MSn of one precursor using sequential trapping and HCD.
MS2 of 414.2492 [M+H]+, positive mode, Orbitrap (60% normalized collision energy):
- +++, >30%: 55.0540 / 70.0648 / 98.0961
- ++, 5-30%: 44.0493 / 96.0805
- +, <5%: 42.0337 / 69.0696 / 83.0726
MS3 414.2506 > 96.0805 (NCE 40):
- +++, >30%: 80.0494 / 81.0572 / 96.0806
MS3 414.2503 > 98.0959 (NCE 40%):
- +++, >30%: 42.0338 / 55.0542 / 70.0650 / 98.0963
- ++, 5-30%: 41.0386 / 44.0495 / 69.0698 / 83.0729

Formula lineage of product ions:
C22H32N5O3+ -(C16H22N4O3)-> C6H10N+
C22H32N5O3+ -(C16H20N4O3)-> C6H12N+
- Based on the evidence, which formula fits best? C22H31N5O3
- Connectivity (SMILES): CCn1c(=O)[nH]c2cc(C(=O)N(C)C3CCN(C4CCN(C)CC4)C3)ccc2c1=O
